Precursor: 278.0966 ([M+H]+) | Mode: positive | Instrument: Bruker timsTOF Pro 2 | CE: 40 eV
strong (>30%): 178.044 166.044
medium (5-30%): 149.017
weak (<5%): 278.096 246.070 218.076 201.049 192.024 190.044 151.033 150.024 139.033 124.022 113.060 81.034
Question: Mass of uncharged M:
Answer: 277.0885
Question: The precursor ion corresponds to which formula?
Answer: C13H16N3O2S+
Question: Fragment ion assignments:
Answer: 178.044 C8H8N3S+, 166.044 C7H8N3S+, 149.017 C7H5N2S+
Question: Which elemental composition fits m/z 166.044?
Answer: C7H8N3S+
Question: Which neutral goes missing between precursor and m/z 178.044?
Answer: C5H8O2
Question: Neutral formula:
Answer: C13H15N3O2S
Question: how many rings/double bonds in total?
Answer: 8
Question: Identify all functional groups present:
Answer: ester, methoxy, aniline nitrogen, thiophene, pyrimidine
Question: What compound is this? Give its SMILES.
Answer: COC(=O)C1(CNc2ncnc3c(C)csc23)CC1
